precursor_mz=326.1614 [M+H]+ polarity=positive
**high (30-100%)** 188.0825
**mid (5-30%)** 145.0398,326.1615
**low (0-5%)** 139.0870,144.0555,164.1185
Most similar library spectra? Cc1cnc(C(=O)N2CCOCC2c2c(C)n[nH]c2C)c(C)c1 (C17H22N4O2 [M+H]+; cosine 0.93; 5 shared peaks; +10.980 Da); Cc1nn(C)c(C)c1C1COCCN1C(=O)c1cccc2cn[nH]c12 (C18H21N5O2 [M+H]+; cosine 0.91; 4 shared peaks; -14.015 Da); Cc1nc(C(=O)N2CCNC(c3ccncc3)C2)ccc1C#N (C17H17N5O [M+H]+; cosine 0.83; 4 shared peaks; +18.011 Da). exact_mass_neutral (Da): 325.1539. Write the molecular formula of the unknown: C17H19N5O2. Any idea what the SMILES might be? Cc1n[nH]c(C)c1C1COCCN1C(=O)c1cccc2cn[nH]c12. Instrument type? Bruker timsTOF Pro 2. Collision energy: 20 eV. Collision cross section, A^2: 166.2.
